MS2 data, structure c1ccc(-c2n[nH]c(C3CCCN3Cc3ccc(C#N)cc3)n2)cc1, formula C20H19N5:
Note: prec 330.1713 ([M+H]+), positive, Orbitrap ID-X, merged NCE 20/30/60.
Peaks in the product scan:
116.0492 <97> C8H6N+
146.0711 <13> C8H8N3+
185.1073 <100> C12H13N2+
198.1025 <3> C12H12N3+
330.1711 <61> C20H20N5+
